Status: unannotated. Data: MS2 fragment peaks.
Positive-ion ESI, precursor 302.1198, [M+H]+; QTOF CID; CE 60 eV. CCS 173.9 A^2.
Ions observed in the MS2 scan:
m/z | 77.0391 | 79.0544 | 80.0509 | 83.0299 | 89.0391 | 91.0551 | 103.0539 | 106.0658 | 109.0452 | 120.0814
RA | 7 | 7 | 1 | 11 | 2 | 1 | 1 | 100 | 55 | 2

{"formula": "C17H16FNO3", "groups": "carboxylic acid, amide, benzene ring, aryl fluoride", "smiles": "O=C(O)CCc1ccc(NC(=O)Cc2cccc(F)c2)cc1"}
